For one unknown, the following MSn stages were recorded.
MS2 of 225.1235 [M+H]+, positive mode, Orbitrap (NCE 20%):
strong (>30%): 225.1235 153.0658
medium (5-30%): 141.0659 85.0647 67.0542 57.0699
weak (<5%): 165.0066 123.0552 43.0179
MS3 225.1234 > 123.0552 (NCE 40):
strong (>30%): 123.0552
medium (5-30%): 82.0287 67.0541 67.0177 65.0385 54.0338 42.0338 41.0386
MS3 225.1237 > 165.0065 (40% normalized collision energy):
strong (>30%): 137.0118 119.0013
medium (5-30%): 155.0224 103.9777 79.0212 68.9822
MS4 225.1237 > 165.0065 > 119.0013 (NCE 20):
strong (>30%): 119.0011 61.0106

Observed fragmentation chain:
C11H17N2O3+ -(C5H10O2)-> C6H7N2O+
1. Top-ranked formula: C11H16N2O3
2. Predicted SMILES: Cc1nn(C2CCOCC2)c(C)c1C(=O)O
